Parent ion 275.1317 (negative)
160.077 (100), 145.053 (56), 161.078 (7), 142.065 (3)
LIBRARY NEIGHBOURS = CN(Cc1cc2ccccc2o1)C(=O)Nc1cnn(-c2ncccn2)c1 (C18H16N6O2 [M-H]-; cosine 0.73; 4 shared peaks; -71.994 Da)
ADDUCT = [M-H]-
FORMULA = C14H17FN4O
FRAGMENTS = 160.077 C10H10NO-
SMILES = Cc1nc(CNC(=O)C(C)(C)c2ccccc2F)n[nH]1
NAME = 2-(2-fluorophenyl)-2-methyl-N-[(5-methyl-1H-1,2,4-triazol-3-yl)methyl]propanamide
INSTRUMENT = Bruker timsTOF Pro 2
COLLISION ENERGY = 40 eV
CCS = 169.9
